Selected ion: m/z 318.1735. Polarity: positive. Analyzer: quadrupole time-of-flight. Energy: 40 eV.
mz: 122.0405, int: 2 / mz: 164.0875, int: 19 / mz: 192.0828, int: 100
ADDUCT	[M+H]+
CANDIDATE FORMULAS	C14H25FN3O2P (-1.9 ppm), C16H20FN5O (+3.3 ppm), C19H19N5 (+6.9 ppm), C11H20F5N5 (+7.4 ppm); 22 CHNOPSFCl formulas within 10 ppm
FORMULA	C16H20FN5O
SMILES	N1(c2ccc(C(=O)NCc3nnc(C)n3C)cc2F)CCCC1
